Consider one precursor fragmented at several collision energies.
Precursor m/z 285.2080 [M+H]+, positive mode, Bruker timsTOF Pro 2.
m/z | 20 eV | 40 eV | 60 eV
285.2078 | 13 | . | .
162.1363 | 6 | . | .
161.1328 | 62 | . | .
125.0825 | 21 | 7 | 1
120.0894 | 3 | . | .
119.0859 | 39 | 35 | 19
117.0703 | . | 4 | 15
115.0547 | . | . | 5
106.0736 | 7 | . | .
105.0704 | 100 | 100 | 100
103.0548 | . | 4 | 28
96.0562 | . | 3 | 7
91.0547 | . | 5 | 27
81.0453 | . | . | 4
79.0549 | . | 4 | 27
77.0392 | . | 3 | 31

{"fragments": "161.1328 C12H17+, 125.0825 C5H9N4+, 119.0859 C9H11+, 117.0703 C9H9+, 105.0704 C8H9+, 103.0548 C8H7+, 91.0547 C7H7+, 79.0549 C6H7+", "formula": "C17H24N4", "smiles": "Cc1ccccc1C(NCc1nccc(N)n1)C(C)(C)C", "name": "2-({[2,2-dimethyl-1-(2-methylphenyl)propyl]amino}methyl)pyrimidin-4-amine"}
